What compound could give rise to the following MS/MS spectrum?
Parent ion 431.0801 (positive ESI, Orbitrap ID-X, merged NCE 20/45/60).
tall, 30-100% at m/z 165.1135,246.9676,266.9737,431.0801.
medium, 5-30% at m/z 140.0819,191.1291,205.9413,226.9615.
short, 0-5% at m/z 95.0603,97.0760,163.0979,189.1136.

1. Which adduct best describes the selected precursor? [M+H]+
2. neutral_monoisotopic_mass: 430.0728
3. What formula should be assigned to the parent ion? C16H19BrF3N6+
4. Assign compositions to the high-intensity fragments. 266.9737 C8H7BrF3N2+, 246.9676 C8H6BrF2N2+, 226.9615 C8H5BrFN2+, 205.9413 C6H3BrF2N+, 165.1135 C8H13N4+
5. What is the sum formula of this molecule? C16H18BrF3N6
6. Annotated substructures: aniline nitrogen, pyridine, piperazine, pyrimidine, trifluoromethyl, aryl bromide
7. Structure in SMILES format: CN(C)c1ccnc(N2CCN(c3ncc(Br)cc3C(F)(F)F)CC2)n1
